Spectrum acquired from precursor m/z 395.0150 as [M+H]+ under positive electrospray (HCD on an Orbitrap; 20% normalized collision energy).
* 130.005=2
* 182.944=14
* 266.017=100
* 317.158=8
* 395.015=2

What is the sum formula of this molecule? C17H16BrClN2O2. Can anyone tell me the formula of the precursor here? C17H17BrClN2O2+. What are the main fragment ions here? 266.017 C12H13BrNO+, 182.944 C7H4BrO+. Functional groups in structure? amide; benzene ring; pyridine; piperidine; aryl chloride; aryl bromide. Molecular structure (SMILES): O=C(c1ccc(Br)cc1)N1CCC(Oc2ccc(Cl)cn2)CC1.
